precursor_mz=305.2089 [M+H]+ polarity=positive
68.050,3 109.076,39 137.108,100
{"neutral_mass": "304.2012", "candidate_formulas": "C17H27F3O (+0.7 ppm), C15H24N6O (+1.5 ppm), C19H28O3 (-7.3 ppm); 13 CHNOPSFCl formulas within 10 ppm", "formula": "C15H24N6O", "smiles": "CCn1nc(C)c(CN2CCOC(c3nc(C)n[nH]3)C2)c1C", "instrument": "Bruker timsTOF Pro 2", "collision_energy": "stepped 20/40/60 eV", "ccs": "172.4"}
